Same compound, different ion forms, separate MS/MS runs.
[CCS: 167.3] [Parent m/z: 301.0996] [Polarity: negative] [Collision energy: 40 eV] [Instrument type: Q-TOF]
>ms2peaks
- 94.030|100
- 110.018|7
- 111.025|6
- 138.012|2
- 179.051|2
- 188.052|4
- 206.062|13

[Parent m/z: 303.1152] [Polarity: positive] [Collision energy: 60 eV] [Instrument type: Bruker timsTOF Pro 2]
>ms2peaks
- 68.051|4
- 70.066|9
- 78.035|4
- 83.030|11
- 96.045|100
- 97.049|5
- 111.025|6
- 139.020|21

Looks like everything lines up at 302.1069 from 301.0996 as [M-H]-, 302.1079 from 303.1152 as [M+H]+ neutral.
{"formula": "C16H15FN2O3", "fragments": "from the [M+H]+ precursor, 139.020 C7H4FO2+; 111.025 C6H4FO+; 83.030 C5H4F+; 70.066 C4H8N+; 68.051 C4H6N+", "smiles": "c1ncccc1OC1CCN(C(=O)c2ccc(F)cc2O)C1"}
